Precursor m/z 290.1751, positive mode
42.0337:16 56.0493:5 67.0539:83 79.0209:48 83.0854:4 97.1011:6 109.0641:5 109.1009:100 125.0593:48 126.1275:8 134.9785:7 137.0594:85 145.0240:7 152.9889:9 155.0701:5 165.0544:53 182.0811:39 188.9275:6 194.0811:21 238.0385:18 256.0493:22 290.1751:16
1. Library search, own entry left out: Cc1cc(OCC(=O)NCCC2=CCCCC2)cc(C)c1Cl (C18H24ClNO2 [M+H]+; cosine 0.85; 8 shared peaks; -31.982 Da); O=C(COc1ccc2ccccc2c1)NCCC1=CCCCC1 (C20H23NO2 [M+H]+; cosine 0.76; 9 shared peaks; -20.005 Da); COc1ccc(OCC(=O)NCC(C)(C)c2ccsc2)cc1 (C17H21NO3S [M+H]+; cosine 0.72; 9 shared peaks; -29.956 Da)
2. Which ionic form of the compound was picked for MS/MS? [M+H-H2O]+
3. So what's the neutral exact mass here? 307.1784
4. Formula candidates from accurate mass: C17H25NO4 (+0.1 ppm), C14H26FNO5 (-3.6 ppm), C10H22F5N5 (-3.7 ppm); 9 CHNOPSFCl formulas within 5 ppm
5. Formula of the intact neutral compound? C17H25NO4
6. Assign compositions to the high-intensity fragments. 137.0594 C8H9O2+, 109.1009 C8H13+, 67.0539 C5H7+
7. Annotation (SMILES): COc1cccc(OCC(=O)NCC(O)C2CCCCC2)c1
8. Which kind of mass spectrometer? Orbitrap ID-X
9. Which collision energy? 30% (normalized)
